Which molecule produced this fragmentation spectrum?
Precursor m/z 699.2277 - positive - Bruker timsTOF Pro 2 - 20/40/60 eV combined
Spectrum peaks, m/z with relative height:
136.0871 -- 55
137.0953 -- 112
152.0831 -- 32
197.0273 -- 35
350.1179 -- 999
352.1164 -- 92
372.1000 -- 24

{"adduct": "[2M+H]+", "precursor_ion": "C32H39N6O8S2+", "fragments": "136.0871 C7H10N3+", "formula": "C16H19N3O4S", "rdbe": "9", "smiles": "Cn1c(CS(=O)(=O)c2ccc3c(c2)OCCCO3)nnc1C1CC1"}
